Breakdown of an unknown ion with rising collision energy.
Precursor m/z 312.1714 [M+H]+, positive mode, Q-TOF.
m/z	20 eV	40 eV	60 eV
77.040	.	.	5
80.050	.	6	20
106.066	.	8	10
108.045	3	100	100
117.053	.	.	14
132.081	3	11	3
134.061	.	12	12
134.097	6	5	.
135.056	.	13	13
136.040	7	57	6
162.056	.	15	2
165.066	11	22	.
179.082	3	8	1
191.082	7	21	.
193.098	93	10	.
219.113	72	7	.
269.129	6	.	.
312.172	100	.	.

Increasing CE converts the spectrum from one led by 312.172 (C18H22N3O2+) to one led by 108.045 (C6H6NO+).
What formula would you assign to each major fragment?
219.113 C12H15N2O2+, 193.098 C10H13N2O2+, 191.082 C10H11N2O2+, 165.066 C8H9N2O2+, 162.056 C9H8NO2+, 136.040 C7H6NO2+, 135.056 C7H7N2O+, 132.081 C9H10N+
Molecular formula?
C18H21N3O2
Which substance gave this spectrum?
4-methyl-6-(4-phenyl-1,4-diazepane-1-carbonyl)pyridin-2-ol
Structure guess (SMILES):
Cc1cc(O)nc(C(=O)N2CCCN(c3ccccc3)CC2)c1
